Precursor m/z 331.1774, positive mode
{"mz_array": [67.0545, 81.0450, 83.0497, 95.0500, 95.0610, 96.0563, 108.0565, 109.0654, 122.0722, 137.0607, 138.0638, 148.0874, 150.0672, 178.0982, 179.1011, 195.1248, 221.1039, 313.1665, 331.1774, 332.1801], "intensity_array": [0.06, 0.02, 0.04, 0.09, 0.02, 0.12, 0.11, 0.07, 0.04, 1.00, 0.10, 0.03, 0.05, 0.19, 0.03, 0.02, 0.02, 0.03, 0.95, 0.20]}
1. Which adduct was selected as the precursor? [M+H]+
2. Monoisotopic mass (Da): 330.1692
3. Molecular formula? C17H22N4O3
4. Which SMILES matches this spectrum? Cc1oc(C)c(C(=O)NC2CCOCC2Nc2ccncn2)c1C
5. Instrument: Bruker timsTOF Pro 2
6. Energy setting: 20/40/60 eV combined
7. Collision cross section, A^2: 184.8
